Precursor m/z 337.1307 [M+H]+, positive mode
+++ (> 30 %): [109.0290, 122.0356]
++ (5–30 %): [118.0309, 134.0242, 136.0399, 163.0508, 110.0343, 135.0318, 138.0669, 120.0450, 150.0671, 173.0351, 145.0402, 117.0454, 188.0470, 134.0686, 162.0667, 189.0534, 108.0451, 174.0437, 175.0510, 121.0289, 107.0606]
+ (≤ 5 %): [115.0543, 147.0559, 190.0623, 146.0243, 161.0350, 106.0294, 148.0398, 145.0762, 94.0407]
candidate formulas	C13H25ClF3O2P (+0.4 ppm), C18H16N4O3 (+3.5 ppm), C13H25ClN4S2 (+7.5 ppm); 65 CHNOPSFCl formulas within 10 ppm
formula	C18H16N4O3
smiles	c1cc(C#N)cc(OCc2ccoc2C(=O)Nc2cnn(CC)c2)c1
instrument	Bruker timsTOF Pro 2
collision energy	60 eV
ccs	176.2
